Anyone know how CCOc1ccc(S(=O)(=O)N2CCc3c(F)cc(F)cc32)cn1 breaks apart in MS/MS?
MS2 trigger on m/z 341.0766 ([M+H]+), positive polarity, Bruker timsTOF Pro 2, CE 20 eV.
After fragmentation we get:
# Dominant, > 30 %
313.0459 [C13H11F2N2O3S+],341.0770 [C15H15F2N2O3S+]
# Intermediate, 5–30 %
123.0686,155.0548,160.0072 [C5H6NO3S+],188.0383 [C7H10NO3S+]
# Minor, ≤ 5 %
95.0370 [C5H5NO+],154.0471 [C8H6F2N+]
